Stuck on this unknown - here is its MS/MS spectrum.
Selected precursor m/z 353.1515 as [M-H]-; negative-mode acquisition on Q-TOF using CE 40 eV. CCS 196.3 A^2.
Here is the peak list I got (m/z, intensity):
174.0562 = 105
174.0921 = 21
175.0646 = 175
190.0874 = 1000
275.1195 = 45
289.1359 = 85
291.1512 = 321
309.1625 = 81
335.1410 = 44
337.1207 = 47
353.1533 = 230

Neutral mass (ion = [M-H]-): 353.1515 + 1.0073 = 354.1588 Da.
10 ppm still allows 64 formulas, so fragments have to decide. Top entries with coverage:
C17H23FN2O5 -0.9 ppm, 100%
C20H22N2O4 +2.3 ppm, 100%
C10H20F2N8O4 +3.4 ppm, 100%
Tie-break: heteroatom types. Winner C20H22N2O4 (+2.3 ppm, RDBE 11); runner-up C17H23FN2O5 needs more element kinds.
Identify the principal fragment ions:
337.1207 C19H17N2O4-, loss of CH4
335.1410 C20H19N2O3-, loss of water (H2O)
309.1625 C19H21N2O2-, loss of carbon dioxide (CO2)
291.1512 C19H19N2O-, loss of CH2O3
289.1359 C19H17N2O-, loss of CH4O3
275.1195 C18H15N2O-, loss of C2H6O3
190.0874 C11H12NO2-, loss of C9H9NO2
175.0646 C10H9NO2-, loss of C10H12NO2
174.0562 C10H8NO2-, loss of C10H13NO2
Pieces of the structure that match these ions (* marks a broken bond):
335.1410 *c1ccc(C(C)(C)C)cc1NC(=O)c1cccc(N2CCOC2=O)c1
309.1625 *CCN(*)c1cccc(C(=O)Nc2cc(C(C)(C)C)ccc2O)c1
190.0874 *C(=O)Nc1cc(C(C)(C)C)ccc1O
Everything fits CC(C)(C)c1ccc(O)c(NC(=O)c2cccc(N3CCOC3=O)c2)c1, a C20H22N2O4 molecule.
